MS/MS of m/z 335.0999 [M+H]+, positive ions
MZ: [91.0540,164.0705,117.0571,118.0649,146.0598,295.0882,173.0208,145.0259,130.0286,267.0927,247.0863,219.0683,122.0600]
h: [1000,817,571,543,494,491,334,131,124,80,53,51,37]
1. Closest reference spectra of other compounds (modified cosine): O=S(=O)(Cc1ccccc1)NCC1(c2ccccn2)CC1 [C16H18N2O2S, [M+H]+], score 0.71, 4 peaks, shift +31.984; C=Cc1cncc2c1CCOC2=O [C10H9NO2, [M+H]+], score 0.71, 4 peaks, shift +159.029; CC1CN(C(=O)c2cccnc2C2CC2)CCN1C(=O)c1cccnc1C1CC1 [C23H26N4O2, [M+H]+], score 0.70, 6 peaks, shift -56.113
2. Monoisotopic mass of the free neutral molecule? 334.0929
3. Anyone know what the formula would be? C17H13F3N2O2
4. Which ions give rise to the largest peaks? 295.0882 C17H12FN2O2+; 173.0208 C8H4F3O+; 146.0598 C9H8NO+; 145.0259 C7H4F3+; 130.0286 C8H4NO+; 118.0649 C8H8N+; 117.0571 C8H7N+; 91.0540 C7H7+
5. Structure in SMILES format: CN1C(=O)Cc2cc(NC(=O)c3ccccc3C(F)(F)F)ccc21
6. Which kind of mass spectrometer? Orbitrap ID-X
7. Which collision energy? NCE 60%
